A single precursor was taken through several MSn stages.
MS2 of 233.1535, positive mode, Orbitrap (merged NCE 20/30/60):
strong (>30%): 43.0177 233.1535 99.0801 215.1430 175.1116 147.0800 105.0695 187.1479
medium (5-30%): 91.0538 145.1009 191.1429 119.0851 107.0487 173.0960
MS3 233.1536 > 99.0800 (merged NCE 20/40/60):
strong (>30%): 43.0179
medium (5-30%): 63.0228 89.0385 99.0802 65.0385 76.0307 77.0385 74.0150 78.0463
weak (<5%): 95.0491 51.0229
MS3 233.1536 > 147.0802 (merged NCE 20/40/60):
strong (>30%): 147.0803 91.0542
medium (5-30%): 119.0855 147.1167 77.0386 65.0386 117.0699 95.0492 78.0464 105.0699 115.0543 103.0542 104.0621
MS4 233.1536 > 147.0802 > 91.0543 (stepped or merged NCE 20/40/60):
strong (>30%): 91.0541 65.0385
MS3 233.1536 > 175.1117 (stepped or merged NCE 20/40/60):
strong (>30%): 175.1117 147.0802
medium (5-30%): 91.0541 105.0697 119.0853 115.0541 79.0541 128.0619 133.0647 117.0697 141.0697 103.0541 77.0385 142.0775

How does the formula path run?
C15H21O2+ -(C9H10O)-> C6H11O+
C15H21O2+ -(C5H10O)-> C10H11O+ -(C3H4O)-> C7H7+
C15H21O2+ -(C3H6O)-> C12H15O+
Adduct	[M+H-H2O]+
Formula	C15H22O3
Class	Lipids and lipid-like molecules / Prenol lipids
Smiles	CC(C)=C1CC2(O)C(CCC2(C)O)C(C)=CC1=O
Name	Procurcumadiol
